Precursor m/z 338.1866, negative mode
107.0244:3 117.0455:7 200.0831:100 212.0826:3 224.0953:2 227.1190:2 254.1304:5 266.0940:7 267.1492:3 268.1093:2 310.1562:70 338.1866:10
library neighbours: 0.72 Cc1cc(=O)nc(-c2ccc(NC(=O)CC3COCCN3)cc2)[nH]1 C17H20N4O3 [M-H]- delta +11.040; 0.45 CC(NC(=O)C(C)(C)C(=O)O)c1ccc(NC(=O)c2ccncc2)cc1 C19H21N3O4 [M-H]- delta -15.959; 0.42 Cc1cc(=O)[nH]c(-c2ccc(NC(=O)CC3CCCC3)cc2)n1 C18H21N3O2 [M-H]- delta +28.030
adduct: [M-H]-
formula: C20H25N3O2
rdbe: 10
smiles: Cc1cc(=O)[nH]c(-c2ccc(NC(=O)C3(CC(C)C)CCC3)cc2)n1
instrument: Bruker timsTOF Pro 2
collision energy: 40 eV
ccs: 192.9
